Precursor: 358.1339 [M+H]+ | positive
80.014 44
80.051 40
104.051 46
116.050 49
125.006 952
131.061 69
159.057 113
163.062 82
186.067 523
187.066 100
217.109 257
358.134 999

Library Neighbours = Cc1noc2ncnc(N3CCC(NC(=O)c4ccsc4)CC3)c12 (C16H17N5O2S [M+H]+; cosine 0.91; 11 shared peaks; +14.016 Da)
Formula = C17H19N5O2S
Smiles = Cc1ccc(C(=O)NC2CCN(c3ncnc4onc(C)c34)CC2)s1
Instrument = Bruker timsTOF Pro 2
Collision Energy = 20/40/60 eV combined
Ccs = 185.0
